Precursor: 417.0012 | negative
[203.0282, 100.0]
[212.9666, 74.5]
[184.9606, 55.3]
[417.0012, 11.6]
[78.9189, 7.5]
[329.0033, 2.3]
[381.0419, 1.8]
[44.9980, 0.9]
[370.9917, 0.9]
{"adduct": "[M-H]-", "formula": "C17H15BrN4O2S", "diagnostic_ions": "78.9189 = bromide", "groups": "amide; phenol; thioether; benzene ring; imidazole; aryl bromide", "smiles": "CC(Sc1nc2ccccc2[nH]1)C(=O)NN=Cc1cc(Br)ccc1O", "name": "KH7", "instrument": "Orbitrap ID-X", "collision_energy": "NCE 15"}
